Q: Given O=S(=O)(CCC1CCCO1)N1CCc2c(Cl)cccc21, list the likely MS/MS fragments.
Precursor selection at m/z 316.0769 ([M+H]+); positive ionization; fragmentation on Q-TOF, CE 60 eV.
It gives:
INTENSE: [117.0572 [C8H7N+]; 152.0290]
MODERATE: [71.0509 [C4H7O+]; 77.0391 [C6H5+]; 79.0553 [C6H7+]; 91.0524 [C7H7+]; 118.0672 [C5H12NS+]; 125.0158 [C7H6Cl+]; 130.0615; 130.0657; 131.0763 [C6H13NS+]; 133.0539 [C5H11NOS+]; 140.0285; 147.0118 [C5H7O3S+]; 153.0391; 154.0220; 168.0256]
